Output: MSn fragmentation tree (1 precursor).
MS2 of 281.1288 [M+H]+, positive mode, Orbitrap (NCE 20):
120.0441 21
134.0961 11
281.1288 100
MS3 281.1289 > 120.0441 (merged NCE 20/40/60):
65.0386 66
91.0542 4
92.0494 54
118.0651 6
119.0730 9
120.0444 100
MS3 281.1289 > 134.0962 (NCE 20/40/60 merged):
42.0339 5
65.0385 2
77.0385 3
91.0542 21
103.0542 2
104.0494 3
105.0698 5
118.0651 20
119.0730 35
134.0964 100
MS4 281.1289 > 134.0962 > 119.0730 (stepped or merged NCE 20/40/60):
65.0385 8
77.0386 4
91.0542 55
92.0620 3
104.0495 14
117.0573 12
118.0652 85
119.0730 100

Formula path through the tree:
C17H17N2O2+ -(C10H11NO)-> C7H6NO+
C17H17N2O2+ -(C8H5NO2)-> C9H12N+ -(CH3)-> C8H9N+
FORMULA	C17H16N2O2
CLASS	Benzodiazepines / 1,4-benzodiazepines
NAME	cyclopeptine
SMILES	CN1C(=O)c2ccccc2NC(=O)C1Cc1ccccc1
